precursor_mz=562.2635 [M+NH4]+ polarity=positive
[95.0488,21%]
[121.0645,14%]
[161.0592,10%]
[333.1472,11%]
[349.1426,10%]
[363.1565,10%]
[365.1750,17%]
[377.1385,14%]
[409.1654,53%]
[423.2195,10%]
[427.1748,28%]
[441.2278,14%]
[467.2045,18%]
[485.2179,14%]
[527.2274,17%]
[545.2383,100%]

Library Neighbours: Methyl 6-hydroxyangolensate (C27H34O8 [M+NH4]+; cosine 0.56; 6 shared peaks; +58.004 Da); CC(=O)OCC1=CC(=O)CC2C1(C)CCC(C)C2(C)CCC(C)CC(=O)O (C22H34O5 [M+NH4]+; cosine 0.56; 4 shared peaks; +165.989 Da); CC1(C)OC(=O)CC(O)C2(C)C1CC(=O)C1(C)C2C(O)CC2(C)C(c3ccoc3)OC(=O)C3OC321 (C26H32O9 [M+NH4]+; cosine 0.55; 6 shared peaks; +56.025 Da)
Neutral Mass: 544.2308
Candidate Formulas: C19H42ClN8O2PS2 (-0.3 ppm), C19H33F4N8O4P (-0.3 ppm), C28H39F3O3S2 (+0.7 ppm), C29H36O10 (-2.2 ppm), C34H29FN4O2 (+4.1 ppm); 214 CHNOPSFCl formulas within 5 ppm
Formula: C29H36O10
Precursor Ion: C29H40NO10+
Fragments: 545.2383 C29H37O10+, 527.2274 C29H35O9+, 467.2045 C27H31O7+, 427.1748 C24H27O7+, 409.1654 C24H25O6+, 377.1385 C23H21O5+, 365.1750 C23H25O4+, 95.0488 C6H7O+
Neutral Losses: H3N (ammonia from the adduct) to 545.2383
Class: Steroids and steroid derivatives / Steroid lactones
Smiles: COC(=O)C=CC12COC(C)(C)C1C(O)C(OC(C)=O)C1(C)C2CCC2(C)C(c3ccoc3)OC(=O)C3OC321
Instrument: Orbitrap ID-X
Collision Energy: NCE 15
